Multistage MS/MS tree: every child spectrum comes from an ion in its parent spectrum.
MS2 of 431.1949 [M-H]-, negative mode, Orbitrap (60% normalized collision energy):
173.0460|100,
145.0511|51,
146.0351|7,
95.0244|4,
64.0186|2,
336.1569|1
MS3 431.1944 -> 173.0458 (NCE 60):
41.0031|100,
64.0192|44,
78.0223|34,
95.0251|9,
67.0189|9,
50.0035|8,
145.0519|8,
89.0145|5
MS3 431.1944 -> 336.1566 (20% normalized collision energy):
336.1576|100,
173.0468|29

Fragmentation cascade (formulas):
C22H23N8O2- -(C14H18N4O)-> C8H5N4O-
C22H23N8O2- -(C5H5NO)-> C17H18N7O-
Write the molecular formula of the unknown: C22H24N8O2. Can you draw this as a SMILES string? O=C(CCc1nnc2ccc(NCc3ccco3)nn12)N1CCN(c2ccccn2)CC1.
